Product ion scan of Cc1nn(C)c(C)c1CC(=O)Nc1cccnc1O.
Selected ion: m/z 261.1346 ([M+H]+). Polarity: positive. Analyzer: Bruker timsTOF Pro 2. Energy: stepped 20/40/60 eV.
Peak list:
strong (>30%): 123.0921 [C7H11N2+]
medium (5-30%): 111.0556 [C5H7N2O+] 151.0872 [C8H11N2O+]
weak (<5%): 82.0657 93.0452 [C5H5N2+] 261.1345 [C13H17N4O2+]
CCS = 164.5
